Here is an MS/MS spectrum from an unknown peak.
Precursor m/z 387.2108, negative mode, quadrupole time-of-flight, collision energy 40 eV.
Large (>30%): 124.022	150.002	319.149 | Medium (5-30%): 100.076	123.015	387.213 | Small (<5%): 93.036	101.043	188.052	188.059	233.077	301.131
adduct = [M-H]-
formula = C22H32N2O2S
smiles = CC(C)(C)C(=O)N1CCC(C(=O)Nc2ccccc2SC2CCCC2)CC1
